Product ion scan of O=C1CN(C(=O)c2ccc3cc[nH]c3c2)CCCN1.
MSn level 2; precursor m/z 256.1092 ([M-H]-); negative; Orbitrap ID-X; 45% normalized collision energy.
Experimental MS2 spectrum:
big peaks [30-100%] at m/z 41.998 [CNO-], 256.109 [C14H14N3O2-].
mid-size peaks [5-30%] at m/z 115.042 [C8H5N-], 116.050 [C8H6N-], 143.037 [C9H5NO-], 144.045 [C9H6NO-], 169.040 [C10H5N2O-], 171.056 [C10H7N2O-], 173.072 [C10H9N2O-], 185.072 [C11H9N2O-], 198.043 [C11H6N2O2-], 199.051 [C11H7N2O2-], 213.103 [C13H13N2O-], 228.114 [C13H14N3O-].
small peaks [0-5%] at m/z 131.037, 183.056 [C11H7N2O-].
